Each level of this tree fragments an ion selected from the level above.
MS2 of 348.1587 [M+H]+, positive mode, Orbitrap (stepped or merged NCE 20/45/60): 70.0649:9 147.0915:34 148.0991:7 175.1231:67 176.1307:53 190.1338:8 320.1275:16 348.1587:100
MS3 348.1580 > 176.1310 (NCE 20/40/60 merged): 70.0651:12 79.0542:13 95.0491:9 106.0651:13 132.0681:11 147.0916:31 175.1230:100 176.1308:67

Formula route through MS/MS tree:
C17H23ClN5O+ -(C6H7ClN3O)-> C11H16N2+
1. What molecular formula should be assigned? C17H22ClN5O
2. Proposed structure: CCOc1nc(NCc2cc(C)nc(N3CCCC3)c2)ncc1Cl
